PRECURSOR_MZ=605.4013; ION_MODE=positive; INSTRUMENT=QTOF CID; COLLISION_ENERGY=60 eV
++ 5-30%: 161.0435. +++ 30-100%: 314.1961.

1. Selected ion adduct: [2M+Na]+
2. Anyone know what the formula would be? C15H25N5O
3. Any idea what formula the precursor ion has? C30H50N10NaO2+
4. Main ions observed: 314.1961 C15H25N5NaO+; 161.0435 C5H6N4NaO+
5. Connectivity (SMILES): Cn1cnc(CNC(=O)NCC2CC2C2CCCCC2)n1
